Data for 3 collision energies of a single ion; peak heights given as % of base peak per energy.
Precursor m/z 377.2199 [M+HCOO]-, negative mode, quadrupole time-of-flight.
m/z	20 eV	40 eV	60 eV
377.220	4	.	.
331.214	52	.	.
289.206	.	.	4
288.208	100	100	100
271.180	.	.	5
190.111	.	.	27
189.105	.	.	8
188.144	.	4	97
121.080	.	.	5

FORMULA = C18H28N4O2
SMILES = c1cc(CNC(=O)C(C)NC(N)=O)ccc1CN1CCCCCC1
